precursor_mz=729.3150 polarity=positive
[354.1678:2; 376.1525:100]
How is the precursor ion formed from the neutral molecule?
[2M+Na]+
From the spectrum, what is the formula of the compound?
C21H23NO4
Compute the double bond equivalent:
11
Instrument:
Bruker timsTOF Pro 2
CE:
stepped 20/40/60 eV
CCS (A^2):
268.8
